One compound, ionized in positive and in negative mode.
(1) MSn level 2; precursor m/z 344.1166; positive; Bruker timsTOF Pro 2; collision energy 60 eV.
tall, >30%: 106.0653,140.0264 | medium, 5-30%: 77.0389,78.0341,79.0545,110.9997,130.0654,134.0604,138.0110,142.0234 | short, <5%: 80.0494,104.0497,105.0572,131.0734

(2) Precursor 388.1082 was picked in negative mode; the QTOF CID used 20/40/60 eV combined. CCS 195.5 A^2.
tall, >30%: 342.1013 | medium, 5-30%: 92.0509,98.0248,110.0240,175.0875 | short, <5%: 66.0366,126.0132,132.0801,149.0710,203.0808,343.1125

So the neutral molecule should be 343.1093 from 344.1166 as [M+H]+; 343.1100 from 388.1082 as [M+HCOO]-.
formula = C18H18ClN3O2
fragments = from the [M+H]+ precursor, 140.0264 C7H7ClN+; 138.0110 C7H5ClN+; 106.0653 C7H8N+; 78.0341 C5H4N+; 77.0389 C6H5+
smiles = O=C(CCc1ccncc1)NC1CCN(c2ccc(Cl)cc2)C1=O
